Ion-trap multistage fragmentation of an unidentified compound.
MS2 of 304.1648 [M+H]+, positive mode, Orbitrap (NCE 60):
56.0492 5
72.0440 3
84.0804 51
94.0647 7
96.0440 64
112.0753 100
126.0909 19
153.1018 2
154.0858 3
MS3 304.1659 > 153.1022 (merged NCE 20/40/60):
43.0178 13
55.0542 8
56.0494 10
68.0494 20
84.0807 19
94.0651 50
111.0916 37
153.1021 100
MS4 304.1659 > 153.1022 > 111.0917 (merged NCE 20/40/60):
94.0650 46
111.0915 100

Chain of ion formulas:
C16H22N3O3+ -(C8H9NO2)-> C8H13N2O+ -(C2H2O)-> C6H11N2+
Question: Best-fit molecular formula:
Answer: C16H21N3O3
Question: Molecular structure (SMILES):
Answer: CC(=O)N1CCC(C(=O)N2CC(Oc3ccncc3)C2)CC1
